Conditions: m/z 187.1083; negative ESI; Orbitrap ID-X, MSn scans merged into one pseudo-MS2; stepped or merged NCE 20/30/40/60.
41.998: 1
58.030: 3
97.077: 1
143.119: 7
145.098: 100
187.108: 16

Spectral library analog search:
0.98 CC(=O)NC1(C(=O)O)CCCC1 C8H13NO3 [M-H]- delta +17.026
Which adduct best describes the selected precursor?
[M-H]-
Formulas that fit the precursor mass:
C8H16N2O3 (-2.7 ppm)
What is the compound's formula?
C8H16N2O3
Write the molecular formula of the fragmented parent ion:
C8H15N2O3-
Chemotaxonomic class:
Carboxylic acids and derivatives
Anyone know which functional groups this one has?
carboxylic acid, amide, primary amine
SMILES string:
CC(=O)NC(CCCCN)C(=O)O
What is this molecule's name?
(2S)-2-acetamido-6-azaniumylhexanoate
